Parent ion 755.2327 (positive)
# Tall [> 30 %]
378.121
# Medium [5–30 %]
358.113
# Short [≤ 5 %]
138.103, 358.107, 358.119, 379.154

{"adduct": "[2M+H]+", "formula": "C14H18F3N5O2S", "smiles": "FC(F)(F)c1cc(S(N)(=O)=O)ccc1NCc1nnc(C(C)C)n1C", "instrument": "Bruker timsTOF Pro 2", "collision_energy": "40 eV", "ccs": "241.6"}
